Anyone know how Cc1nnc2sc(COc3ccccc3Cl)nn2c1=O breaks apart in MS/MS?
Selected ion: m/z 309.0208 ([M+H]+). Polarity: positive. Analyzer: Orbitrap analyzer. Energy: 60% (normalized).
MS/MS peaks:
'42.034' '23'
'57.987' '100'
'69.008' '48'
'72.998' '16'
'127.019' '10'
'170.955' '6'
'182.025' '19' [C6H6N4OS+]
